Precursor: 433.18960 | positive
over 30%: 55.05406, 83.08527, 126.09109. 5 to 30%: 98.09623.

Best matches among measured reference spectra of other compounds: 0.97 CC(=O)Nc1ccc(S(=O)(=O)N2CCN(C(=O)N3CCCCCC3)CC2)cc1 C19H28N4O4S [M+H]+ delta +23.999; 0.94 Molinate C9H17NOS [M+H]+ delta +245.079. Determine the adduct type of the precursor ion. [M+H]+. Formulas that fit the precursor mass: C21H28N4O4S (-1.9 ppm), C26H28ClF3 (-1.9 ppm), C12H30FN8O4PS (-2.1 ppm), C20H26FN6O2P (-3.6 ppm), C18H38Cl2N2OS2 (+4.8 ppm); 84 CHNOPSFCl formulas within 5 ppm. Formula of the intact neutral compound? C21H28N4O4S. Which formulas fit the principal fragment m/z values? 126.09109 C7H12NO+; 98.09623 C6H12N+; 83.08527 C6H11+; 55.05406 C4H7+. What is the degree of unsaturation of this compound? 10. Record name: 1-(5-{4-[(4-METHYLPIPERIDIN-1-YL)SULFONYL]PHENYL}-1,3,4-OXADIAZOLE-2-CARBONYL)AZEPANE. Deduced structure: CC1CCN(S(=O)(=O)c2ccc(-c3nnc(C(=O)N4CCCCCC4)o3)cc2)CC1. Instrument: Orbitrap ID-X. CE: 45% (normalized).
